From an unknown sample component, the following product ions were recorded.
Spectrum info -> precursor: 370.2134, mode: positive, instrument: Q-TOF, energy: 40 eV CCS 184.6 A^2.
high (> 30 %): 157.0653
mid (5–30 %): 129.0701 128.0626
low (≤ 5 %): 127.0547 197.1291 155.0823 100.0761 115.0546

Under [M+H]+, neutral M equals 370.2134 - 1.0073 = 369.2061 Da.
Neutral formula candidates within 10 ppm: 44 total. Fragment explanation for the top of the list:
C14H27N9OS +0.5 ppm, 100%
C21H27N3O3 +2.4 ppm, 100%
C15H28N7O2P +5.2 ppm, 100%
C14H24FN9O2 +6.6 ppm, 100%
Equal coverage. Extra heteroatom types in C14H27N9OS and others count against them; C21H27N3O3 stands (+2.4 ppm, RDBE 10).
What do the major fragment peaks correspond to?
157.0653 C11H9O+, loss of C10H19N3O2
129.0701 C10H9+, loss of C11H19N3O3
128.0626 C10H8+, loss of C11H20N3O3
Suggested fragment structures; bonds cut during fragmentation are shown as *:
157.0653 *C(c1ccccc1)c1ccco1
Structure: CC1CN(C(=O)NC(c2ccccc2)c2ccco2)CC1N1CCOCC1 (C21H27N3O3).
